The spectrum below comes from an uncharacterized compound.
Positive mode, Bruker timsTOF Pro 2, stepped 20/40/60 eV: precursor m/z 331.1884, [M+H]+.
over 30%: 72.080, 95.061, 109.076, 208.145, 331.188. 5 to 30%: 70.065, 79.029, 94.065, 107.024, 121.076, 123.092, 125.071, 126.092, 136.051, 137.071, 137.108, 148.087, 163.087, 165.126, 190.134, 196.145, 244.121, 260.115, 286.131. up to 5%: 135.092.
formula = C16H22N6O2
smiles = CCN1CCOC(CNC(=O)c2cnccn2)C1c1cnn(C)c1
